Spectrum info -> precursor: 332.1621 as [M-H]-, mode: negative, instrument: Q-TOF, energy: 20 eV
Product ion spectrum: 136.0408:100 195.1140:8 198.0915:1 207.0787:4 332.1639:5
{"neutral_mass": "333.1689", "formula": "C17H23N3O4", "precursor_ion": "C17H22N3O4-", "fragments": "207.0787 C10H11N2O3-, 195.1140 C10H15N2O2-, 136.0408 C7H6NO2-", "smiles": "C1CCC(C(N)=O)C(NC(=O)CCOc2cccc(C(N)=O)c2)C1"}
